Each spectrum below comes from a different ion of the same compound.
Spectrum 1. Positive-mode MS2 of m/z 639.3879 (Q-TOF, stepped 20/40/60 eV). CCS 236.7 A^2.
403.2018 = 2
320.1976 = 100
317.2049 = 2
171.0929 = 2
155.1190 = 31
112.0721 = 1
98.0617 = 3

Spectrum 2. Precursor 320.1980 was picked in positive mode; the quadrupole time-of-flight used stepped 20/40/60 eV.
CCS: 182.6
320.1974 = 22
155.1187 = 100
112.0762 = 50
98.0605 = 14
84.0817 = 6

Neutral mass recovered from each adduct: 319.1903 from 639.3879 as [2M+H]+; 319.1907 from 320.1980 as [M+H]+.
Molecular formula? C17H25N3O3. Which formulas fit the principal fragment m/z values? from the [M+H]+ precursor, 155.1187 C8H15N2O+, 112.0762 C6H10NO+, 98.0605 C5H8NO+, 84.0817 C5H10N+. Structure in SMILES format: COc1cccc(NC(=O)CCN(C)C2CCC(=O)N(C)C2)c1.
